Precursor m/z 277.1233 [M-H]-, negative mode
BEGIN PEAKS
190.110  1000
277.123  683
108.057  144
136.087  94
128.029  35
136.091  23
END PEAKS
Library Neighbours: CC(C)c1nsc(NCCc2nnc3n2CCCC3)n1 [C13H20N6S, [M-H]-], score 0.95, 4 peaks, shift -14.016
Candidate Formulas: C19H18O2 (-0.4 ppm), C12H18N6S (-2.8 ppm), C6H17F3N6O3 (-3.0 ppm), C13H20F2O4 (-8.6 ppm); 24 CHNOPSFCl formulas within 10 ppm
Formula: C12H18N6S
Fragments: 136.087 C7H10N3-, 128.029 C4H6N3S-, 108.057 C5H6N3-
Smiles: CCc1nsc(NCCc2nnc3n2CCCC3)n1
Instrument: Bruker timsTOF Pro 2
Collision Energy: stepped 20/40/60 eV
Ccs: 167.1
